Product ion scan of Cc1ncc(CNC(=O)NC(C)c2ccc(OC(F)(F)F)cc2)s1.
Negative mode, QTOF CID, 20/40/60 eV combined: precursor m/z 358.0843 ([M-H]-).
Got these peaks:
84.9920, 326; 86.0091, 141; 98.0067, 165; 111.9853, 422; 127.0336, 999; 230.0444, 243; 259.0690, 152; 358.0833, 326
